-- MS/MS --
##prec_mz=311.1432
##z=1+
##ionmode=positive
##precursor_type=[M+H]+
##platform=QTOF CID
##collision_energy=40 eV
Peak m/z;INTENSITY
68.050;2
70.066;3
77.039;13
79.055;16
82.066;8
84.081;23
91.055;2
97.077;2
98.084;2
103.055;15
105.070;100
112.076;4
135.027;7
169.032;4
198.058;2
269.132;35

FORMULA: C15H22N2O3S
SMILES: C(C)c1ccccc1S(=O)(=O)NCC1CCN(C(C)=O)C1
